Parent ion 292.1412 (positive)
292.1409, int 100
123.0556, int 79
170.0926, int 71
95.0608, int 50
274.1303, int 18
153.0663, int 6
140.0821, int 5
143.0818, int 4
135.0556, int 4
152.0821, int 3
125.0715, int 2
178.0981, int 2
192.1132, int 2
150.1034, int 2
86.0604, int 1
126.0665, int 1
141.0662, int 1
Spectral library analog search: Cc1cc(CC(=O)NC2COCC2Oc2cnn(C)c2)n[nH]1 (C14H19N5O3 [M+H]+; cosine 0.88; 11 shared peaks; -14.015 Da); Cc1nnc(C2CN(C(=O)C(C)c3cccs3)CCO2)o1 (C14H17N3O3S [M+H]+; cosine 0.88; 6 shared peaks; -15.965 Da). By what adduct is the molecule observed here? [M+H]+. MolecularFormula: C13H17N5O3. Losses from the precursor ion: H2O (water) to 274.1303. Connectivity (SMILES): Cn1ccc(CC(=O)NC2COCC2Oc2cn[nH]c2)n1. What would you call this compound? 2-(1-methyl-1H-pyrazol-3-yl)-N-[(3S,4S)-4-(1H-pyrazol-4-yloxy)oxolan-3-yl]acetamide. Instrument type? Bruker timsTOF Pro 2. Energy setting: 20 eV. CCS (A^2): 164.0.
